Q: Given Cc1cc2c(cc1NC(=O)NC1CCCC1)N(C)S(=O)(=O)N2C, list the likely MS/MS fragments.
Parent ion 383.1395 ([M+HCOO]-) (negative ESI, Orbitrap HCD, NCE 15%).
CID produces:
44.9977:27 162.1031:12 273.1713:100 337.1334:62
